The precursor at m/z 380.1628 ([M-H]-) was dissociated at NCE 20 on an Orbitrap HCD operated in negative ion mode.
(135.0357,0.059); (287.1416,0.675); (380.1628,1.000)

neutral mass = 381.1713
formula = C19H20FN7O
smiles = Fc1ccc(Nc2nc(NN=Cc3ccco3)nc(N3CCCCC3)n2)cc1
